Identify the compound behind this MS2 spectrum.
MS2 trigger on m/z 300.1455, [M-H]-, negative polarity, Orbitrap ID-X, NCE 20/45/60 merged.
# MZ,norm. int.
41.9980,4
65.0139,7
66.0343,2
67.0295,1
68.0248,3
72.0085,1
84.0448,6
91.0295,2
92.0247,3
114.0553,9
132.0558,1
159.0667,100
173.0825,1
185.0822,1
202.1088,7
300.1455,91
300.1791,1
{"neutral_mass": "301.1539", "diagnostic_ions": "41.9980 = cyanate", "formula": "C15H19N5O2", "rdbe": "9", "groups": "amide; aniline nitrogen; pyrimidine", "smiles": "O=C(NCCNc1cc(-n2cccc2)ncn1)C1CCCO1"}
